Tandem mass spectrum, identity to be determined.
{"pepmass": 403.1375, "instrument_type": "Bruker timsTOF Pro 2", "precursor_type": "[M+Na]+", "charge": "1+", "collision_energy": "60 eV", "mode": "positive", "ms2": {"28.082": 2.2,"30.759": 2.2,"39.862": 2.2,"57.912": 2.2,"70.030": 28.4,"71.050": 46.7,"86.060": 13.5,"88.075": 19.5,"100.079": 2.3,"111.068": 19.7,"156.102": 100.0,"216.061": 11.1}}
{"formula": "C20H20N4O4", "smiles": "c1(-c2nccc3ccccc23)noc(C2CCC(C(=O)N3CCOCC3)O2)n1"}
